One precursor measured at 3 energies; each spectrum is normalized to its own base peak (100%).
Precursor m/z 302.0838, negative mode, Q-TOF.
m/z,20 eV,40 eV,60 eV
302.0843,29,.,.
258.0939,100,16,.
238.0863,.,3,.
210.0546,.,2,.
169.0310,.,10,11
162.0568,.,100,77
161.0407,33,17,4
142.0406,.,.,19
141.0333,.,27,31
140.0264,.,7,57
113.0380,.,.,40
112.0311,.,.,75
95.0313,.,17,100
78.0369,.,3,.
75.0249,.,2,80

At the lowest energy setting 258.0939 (C15H13FNO2-) is the base peak; at the highest, 95.0313 (C6H4F-) is.
{"adduct": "[M-H]-", "formula": "C16H14FNO4", "smiles": "O=C(O)C1CCCN1C(=O)c1ccc(-c2ccccc2F)o1"}
